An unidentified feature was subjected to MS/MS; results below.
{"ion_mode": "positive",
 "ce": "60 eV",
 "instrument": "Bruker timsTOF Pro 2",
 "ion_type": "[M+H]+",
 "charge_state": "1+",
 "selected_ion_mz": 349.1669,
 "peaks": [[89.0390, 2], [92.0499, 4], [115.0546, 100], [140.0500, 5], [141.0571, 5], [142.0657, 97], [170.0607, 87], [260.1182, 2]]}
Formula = C20H20N4O2
Rdbe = 13
Groups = amide; benzene ring; pyridine
Smiles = Cc1ccc(NC(=O)CN(C)C(=O)c2cccc3ccc(C)nc23)nc1
